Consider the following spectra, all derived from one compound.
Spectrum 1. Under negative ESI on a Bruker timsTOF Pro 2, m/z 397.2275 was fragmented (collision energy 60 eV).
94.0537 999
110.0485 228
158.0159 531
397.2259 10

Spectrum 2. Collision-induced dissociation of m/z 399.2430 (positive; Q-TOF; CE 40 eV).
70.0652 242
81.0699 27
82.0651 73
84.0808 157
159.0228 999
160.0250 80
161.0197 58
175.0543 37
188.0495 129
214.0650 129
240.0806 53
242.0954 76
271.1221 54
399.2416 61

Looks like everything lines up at 398.2348 from 397.2275 as [M-H]-; 398.2357 from 399.2430 as [M+H]+ neutral.
{"formula": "C19H34N4O3S", "fragments": "from the [M+H]+ precursor, 271.1221 C11H19N4O2S+; 242.0954 C10H16N3O2S+; 84.0808 C5H10N+; 82.0651 C5H8N+; 70.0652 C4H8N+", "smiles": "Cc1n[nH]c(C)c1S(=O)(=O)N1CCC(NCC2CCOC2C(C)(C)C)CC1", "name": "N-{[(2S,3R)-2-tert-butyloxolan-3-yl]methyl}-1-[(3,5-dimethyl-1H-pyrazol-4-yl)sulfonyl]piperidin-4-amine"}
